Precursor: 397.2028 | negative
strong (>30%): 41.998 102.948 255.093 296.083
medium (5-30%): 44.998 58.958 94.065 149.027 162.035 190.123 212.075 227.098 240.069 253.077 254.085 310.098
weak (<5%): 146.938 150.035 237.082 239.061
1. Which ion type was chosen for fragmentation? [M-H]-
2. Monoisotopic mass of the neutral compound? 398.2118
3. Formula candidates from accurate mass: C12H25F3N10O2 (-3.3 ppm), C19H31ClN4O3 (+4.0 ppm), C22H27FN4O2 (-4.3 ppm), C16H35ClN4O3S (-4.4 ppm); 35 CHNOPSFCl formulas within 5 ppm
4. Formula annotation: C22H27FN4O2
5. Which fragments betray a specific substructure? 41.998 = cyanate
6. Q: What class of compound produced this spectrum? Indoles and derivatives / Indolines
7. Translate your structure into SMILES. CCN(CC)CCNC(=O)c1c(C)[nH]c(C=C2C(=O)Nc3ccc(F)cc32)c1C
8. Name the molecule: Sunitinib
9. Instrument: Orbitrap ID-X
10. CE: 60% (normalized)
